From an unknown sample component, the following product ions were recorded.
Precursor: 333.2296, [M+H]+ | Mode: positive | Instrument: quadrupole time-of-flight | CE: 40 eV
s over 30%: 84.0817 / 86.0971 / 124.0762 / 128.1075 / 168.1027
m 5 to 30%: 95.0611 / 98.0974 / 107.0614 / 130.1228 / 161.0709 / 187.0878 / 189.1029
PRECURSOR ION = C18H29N4O2+
DIAGNOSTIC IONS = 84.0817 = tetrahydropyridinium (piperidine type)
FORMULA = C18H28N4O2
SMILES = CN(CC(O)CN1CCCC(C(=O)Nc2ccccn2)C1)C1CC1
